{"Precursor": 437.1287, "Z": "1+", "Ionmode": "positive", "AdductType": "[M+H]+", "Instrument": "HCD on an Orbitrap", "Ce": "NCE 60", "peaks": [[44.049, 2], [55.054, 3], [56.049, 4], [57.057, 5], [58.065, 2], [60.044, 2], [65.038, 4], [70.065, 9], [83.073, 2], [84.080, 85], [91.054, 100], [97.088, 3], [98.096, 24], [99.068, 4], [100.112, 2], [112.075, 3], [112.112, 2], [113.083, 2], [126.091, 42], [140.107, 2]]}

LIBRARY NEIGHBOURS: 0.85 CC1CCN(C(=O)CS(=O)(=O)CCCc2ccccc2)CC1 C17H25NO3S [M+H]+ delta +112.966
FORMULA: C21H25ClN2O4S
PRECURSOR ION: C21H26ClN2O4S+
GROUPS: amide; sulfonamide; benzene ring; aryl chloride
SMILES: N(Cc1ccccc1)S(=O)(=O)c1ccc(OCC(=O)N2CCCCCC2)c(Cl)c1
